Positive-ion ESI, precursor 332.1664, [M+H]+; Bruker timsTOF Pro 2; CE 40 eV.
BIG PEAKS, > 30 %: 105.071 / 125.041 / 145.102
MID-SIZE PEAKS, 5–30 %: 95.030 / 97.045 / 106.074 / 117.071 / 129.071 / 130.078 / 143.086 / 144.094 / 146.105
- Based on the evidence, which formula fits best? C19H22FNO3
- Functional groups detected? amide, alcohol, benzene ring, aryl fluoride
- What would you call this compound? 2-(4-fluorophenoxy)-N-{3-hydroxy-2-[(4-methylphenyl)methyl]propyl}acetamide
- Best-matching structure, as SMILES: Cc1ccc(CC(CO)CNC(=O)COc2ccc(F)cc2)cc1
